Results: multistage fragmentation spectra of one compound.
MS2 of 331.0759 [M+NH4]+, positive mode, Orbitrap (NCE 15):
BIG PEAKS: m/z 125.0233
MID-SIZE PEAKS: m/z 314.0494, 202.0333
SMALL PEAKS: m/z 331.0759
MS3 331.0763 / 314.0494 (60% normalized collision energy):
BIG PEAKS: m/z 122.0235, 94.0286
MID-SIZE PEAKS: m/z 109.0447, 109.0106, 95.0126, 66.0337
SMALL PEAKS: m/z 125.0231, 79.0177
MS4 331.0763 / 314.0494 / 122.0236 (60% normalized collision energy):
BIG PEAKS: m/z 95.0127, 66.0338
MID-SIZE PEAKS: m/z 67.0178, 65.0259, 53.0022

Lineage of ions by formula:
C13H16FN2O5S+, minus H3N gives C13H13FNO5S+, minus C7H9FO3S gives C6H4NO2+
formula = C13H12FNO5S
smiles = Cc1cc(F)ccc1S(=O)(=O)NCc1ccc(C(=O)O)o1
